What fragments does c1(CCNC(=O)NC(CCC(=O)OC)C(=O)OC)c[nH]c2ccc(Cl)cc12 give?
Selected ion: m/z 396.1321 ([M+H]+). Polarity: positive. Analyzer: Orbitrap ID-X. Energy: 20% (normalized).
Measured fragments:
above 30% of base peak: 176.0918 [C7H14NO4+]
5-30%: 116.0705 [C5H10NO2+] / 144.0655 [C6H10NO3+] / 158.0811 [C7H12NO3+] / 178.0419 [C10H9ClN+]
below 5%: 84.0443 [C4H6NO+] / 159.0651 [C7H11O4+] / 174.0750 / 179.0454 [C8H7N2O3+] / 221.0478 [C11H10ClN2O+]
